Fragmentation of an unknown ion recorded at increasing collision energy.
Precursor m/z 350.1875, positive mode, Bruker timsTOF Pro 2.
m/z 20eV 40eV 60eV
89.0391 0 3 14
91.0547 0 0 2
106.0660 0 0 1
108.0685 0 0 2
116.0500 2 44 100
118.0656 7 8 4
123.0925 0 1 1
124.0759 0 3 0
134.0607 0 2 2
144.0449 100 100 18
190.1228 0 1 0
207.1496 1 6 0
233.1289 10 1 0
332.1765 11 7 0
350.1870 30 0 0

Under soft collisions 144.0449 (C9H6NO+) leads; under hard collisions 116.0500 (C8H6N+) leads.
- Ion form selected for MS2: [M+H]+
- Main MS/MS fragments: 332.1765 C21H22N3O+, 233.1289 C13H17N2O2+, 144.0449 C9H6NO+, 116.0500 C8H6N+, 89.0391 C7H5+
- Formula: C21H23N3O2
- What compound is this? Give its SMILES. Cc1ccc(NC(=O)c2cccc3cc[nH]c23)cc1NC(=O)C(C)(C)C
